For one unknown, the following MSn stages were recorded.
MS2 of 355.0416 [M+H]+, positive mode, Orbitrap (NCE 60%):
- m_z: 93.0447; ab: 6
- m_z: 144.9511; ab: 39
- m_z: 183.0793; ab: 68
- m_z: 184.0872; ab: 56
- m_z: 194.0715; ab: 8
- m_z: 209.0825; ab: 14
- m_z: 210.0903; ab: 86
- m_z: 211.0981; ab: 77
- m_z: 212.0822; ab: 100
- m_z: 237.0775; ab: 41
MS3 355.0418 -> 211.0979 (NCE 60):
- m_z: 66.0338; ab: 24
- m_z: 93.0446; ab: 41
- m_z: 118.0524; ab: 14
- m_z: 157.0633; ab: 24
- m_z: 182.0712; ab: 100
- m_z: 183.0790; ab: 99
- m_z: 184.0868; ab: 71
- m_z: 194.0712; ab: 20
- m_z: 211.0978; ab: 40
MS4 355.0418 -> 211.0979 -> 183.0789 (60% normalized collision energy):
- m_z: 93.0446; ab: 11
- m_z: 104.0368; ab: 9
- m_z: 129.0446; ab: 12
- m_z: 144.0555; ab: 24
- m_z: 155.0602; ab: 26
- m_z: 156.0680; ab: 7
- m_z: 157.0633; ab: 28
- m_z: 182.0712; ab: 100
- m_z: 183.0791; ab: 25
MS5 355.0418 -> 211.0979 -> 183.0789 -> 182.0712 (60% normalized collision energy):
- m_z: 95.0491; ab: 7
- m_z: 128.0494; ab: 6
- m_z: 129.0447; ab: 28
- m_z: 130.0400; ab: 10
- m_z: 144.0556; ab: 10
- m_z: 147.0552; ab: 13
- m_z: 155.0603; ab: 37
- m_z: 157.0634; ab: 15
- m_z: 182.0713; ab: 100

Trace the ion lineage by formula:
C17H12ClN4OS+ -(C5HClOS)-> C12H11N4+ -(CH2N)-> C11H9N3+ -(H)-> C11H8N3+
- State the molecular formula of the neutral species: C17H11ClN4OS
- Predicted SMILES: c12ccncc1[nH]c(-c1ccc(NC(=O)c3csc(Cl)c3)cc1)n2
